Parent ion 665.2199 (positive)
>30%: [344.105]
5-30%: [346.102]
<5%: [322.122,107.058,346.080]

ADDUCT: [2M+Na]+
FORMULA: C15H19N3O3S
SMILES: CC(C)c1nnc(NS(=O)(=O)c2ccc3c(c2)CCCC3)o1
INSTRUMENT: Bruker timsTOF Pro 2
COLLISION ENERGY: 40 eV
CCS: 265.7
